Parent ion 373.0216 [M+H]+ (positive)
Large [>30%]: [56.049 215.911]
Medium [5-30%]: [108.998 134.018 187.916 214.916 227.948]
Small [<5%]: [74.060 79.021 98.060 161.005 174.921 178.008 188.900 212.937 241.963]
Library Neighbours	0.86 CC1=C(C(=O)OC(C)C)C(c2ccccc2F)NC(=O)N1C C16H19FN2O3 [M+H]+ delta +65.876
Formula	C14H17BrN2O3S
Fragments	227.948 C8H7BrNS+; 215.911 C6H3BrNOS+; 187.916 C5H3BrNS+
Smiles	CC(C)OC(=O)C1=C(C)N(C)C(=O)NC1c1ccc(Br)s1
Instrument	Orbitrap ID-X
Collision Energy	60% (normalized)
